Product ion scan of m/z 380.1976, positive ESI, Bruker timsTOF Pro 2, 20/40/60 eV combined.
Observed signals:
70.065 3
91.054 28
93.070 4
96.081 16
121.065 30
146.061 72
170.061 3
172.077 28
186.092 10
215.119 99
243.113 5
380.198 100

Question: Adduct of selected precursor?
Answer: [M+H]+
Question: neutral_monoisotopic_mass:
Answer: 379.1896
Question: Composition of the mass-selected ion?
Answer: C22H26N3O3+
Question: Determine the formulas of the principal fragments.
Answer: 243.113 C14H15N2O2+; 215.119 C13H15N2O+; 186.092 C12H12NO+; 172.077 C11H10NO+; 146.061 C9H8NO+; 121.065 C8H9O+; 96.081 C6H10N+; 91.054 C7H7+
Question: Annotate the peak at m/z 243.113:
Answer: C14H15N2O2+
Question: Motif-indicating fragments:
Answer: 91.054 = benzyl/tropylium
Question: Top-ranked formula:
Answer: C22H25N3O3
Question: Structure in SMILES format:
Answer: COc1ccccc1CNC(=O)CN1CCCC(c2nc3ccccc3o2)C1
